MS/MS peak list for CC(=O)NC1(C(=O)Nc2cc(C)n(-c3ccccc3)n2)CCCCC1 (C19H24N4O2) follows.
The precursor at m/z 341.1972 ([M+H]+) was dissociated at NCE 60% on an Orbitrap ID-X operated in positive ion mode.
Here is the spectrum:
56.049 2 C3H6N+
81.070 3 C6H9+
98.096 100 C6H12N+
130.065 5
133.076 4
140.107 2 C8H14NO+
142.052 2 C9H6N2+
157.076 4 C10H9N2+
174.103 26 C10H12N3+
198.103 25 C12H12N3+
